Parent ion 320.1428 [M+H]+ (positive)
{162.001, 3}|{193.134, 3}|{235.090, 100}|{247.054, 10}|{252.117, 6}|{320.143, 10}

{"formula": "C16H21N3O2S", "smiles": "CCN(CC)C(=O)c1cccc(NC(=S)NC(=O)C2CC2)c1", "instrument": "Orbitrap ID-X", "collision_energy": "NCE 20"}
